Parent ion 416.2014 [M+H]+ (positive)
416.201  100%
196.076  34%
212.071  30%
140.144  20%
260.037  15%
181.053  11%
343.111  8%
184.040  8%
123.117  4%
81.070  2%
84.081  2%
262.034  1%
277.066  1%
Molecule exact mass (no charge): 415.1930. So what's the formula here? C22H29N3O3S. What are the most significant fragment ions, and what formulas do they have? 260.037 C13H10NO3S+, 196.076 C13H10NO+, 140.144 C9H18N+. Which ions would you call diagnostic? 84.081 = tetrahydropyridinium (piperidine type). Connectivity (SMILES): CCN1C(=O)c2cccc3c(S(=O)(=O)NC4CC(C)(C)NC(C)(C)C4)ccc1c23. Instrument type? Bruker timsTOF Pro 2. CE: stepped 20/40/60 eV. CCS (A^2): 203.4.
